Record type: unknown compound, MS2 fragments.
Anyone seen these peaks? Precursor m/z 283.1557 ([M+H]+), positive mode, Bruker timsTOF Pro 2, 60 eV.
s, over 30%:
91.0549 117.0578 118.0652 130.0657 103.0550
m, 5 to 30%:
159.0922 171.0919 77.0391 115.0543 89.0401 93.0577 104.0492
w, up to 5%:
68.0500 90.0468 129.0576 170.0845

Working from [M+H]+: M = 283.1557 - 1.0073 = 282.1484 Da.
Formula: C16H18N4O, +1.3 ppm, RDBE 10 (one of 19 candidates at 10 ppm).
Major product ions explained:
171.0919 C11H11N2+, loss of C5H8N2O
170.0845 C11H10N2+, loss of C5H9N2O
159.0922 C10H11N2+, loss of C6H8N2O
77.0391 C6H5+, loss of C10H14N4O; phenyl
68.0500 C4H6N+, loss of C12H13N3O
Formula C16H18N4O - structure Cc1nocc1CNCc1cnc(C)n1-c1ccccc1.
